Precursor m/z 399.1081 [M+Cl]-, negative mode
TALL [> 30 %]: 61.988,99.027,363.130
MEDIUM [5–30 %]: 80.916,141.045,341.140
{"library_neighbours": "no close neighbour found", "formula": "C17H24N4OS2", "fragments": "99.027 C5H7S-", "groups": "amide, tertiary amine, piperidine, thiophene", "smiles": "c1(CCC)nnsc1C(=O)NCCN1CCC(c2cccs2)CC1", "instrument": "Orbitrap ID-X", "collision_energy": "merged NCE 15/20/60"}
